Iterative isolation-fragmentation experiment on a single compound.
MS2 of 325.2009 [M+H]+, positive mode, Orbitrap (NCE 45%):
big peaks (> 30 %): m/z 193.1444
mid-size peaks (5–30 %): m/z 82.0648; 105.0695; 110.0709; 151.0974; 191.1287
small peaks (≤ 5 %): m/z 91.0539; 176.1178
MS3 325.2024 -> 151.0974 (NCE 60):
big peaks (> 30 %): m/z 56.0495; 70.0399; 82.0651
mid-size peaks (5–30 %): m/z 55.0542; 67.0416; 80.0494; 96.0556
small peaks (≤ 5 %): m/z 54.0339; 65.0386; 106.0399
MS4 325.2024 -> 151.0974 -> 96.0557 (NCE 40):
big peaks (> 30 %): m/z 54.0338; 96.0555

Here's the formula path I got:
C19H25N4O+ -(C12H14O)-> C7H11N4+ -(C3H5N)-> C4H6N3+
Formula: C19H24N4O
Smiles: O=C(CCc1ccccc1)N1CCC(c2nncn2C2CC2)CC1
Name: 1-[4-(4-cyclopropyl-4H-1,2,4-triazol-3-yl)piperidin-1-yl]-3-phenylpropan-1-one
